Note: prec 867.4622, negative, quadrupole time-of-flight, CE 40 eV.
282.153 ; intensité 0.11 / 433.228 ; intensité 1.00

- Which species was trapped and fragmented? [2M-H]-
- Give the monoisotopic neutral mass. 434.2352
- Which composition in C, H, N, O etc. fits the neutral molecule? C22H34N4O3S
- Fragment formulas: 433.228 C22H33N4O3S-
- Calc. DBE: 8
